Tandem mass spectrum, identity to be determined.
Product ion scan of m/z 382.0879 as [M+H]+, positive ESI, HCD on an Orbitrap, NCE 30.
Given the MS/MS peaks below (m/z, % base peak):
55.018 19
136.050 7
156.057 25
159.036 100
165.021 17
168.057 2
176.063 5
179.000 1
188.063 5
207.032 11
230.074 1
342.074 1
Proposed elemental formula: C16H14ClF2N5O2
SMILES: Cn1cc(C(=O)NCCc2nc(-c3ccc(Cl)cc3)no2)c(C(F)F)n1
